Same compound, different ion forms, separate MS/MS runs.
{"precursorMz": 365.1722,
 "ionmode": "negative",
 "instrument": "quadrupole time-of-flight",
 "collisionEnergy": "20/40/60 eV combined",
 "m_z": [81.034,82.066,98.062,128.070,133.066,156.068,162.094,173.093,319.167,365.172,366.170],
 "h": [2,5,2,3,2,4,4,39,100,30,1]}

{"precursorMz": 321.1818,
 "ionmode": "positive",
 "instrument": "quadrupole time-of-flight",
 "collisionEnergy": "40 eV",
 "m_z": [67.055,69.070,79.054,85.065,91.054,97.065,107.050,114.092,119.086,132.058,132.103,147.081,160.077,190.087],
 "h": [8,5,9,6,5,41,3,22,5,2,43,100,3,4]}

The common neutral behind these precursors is 320.1740 from 365.1722 as [M+HCOO]-, 320.1745 from 321.1818 as [M+H]+.
{"formula": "C17H24N2O4", "fragments": "from the [M+H]+ precursor, 147.081 C10H11O+; 132.103 C6H14NO2+; 114.092 C6H12NO+; 97.065 C6H9O+; 79.054 C6H7+", "smiles": "O=C(NCCc1ccc2c(c1)CCO2)NCC1(CO)CCOC1"}
